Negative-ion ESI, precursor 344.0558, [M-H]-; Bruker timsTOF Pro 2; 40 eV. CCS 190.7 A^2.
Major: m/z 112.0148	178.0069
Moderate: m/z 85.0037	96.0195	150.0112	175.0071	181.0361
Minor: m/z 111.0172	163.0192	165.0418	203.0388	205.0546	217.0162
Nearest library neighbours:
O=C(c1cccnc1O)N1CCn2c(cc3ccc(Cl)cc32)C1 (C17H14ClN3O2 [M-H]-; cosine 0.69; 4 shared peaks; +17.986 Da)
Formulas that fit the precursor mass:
C15H12ClN5O3 (+0.6 ppm), C11H17ClFNO8 (+1.2 ppm), C20H11NO5 (-1.9 ppm); 103 CHNOPSFCl formulas within 10 ppm
Elemental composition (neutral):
C15H12ClN5O3
Canonical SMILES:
O=C(c1n[nH]cc1[N+](=O)[O-])N1CCn2c(cc3cc(Cl)ccc32)C1
